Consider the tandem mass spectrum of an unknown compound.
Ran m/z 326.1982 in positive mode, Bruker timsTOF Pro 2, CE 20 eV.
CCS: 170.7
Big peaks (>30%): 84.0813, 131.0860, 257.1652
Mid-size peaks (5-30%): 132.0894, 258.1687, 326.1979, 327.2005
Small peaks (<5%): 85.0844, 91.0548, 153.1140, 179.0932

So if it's [M+H]+, the molecule itself is 326.1982 - 1.0073 = 325.1909 Da.
Filtering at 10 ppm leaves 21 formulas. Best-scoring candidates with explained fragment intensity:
C15H24FN5O2 -1.5 ppm, 94%
C18H23N5O +2.0 ppm, 94%
C16H28N3O2P -3.0 ppm, 77%
C17H27NO5 +6.2 ppm, 92%
C15H27N5OS -8.3 ppm, 77%
Tied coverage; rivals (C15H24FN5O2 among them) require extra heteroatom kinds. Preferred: C18H23N5O, +2.0 ppm, RDBE 10.
Fragment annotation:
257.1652 C16H21N2O+, loss of C2H3N3
131.0860 C10H11+, loss of C8H13N5O
84.0813 C5H10N+, loss of C13H14N4O; tetrahydropyridinium (piperidine type)
Suggested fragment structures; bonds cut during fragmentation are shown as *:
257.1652 *C1CCCN(C(=O)NCc2ccc(C3CC3)cc2)C1
131.0860 *Cc1ccc(C2CC2)cc1
84.0813 *C1CCCN(*)C1
The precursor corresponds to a C18H23N5O species with structure O=C(NCc1ccc(C2CC2)cc1)N1CCCC(n2cncn2)C1.
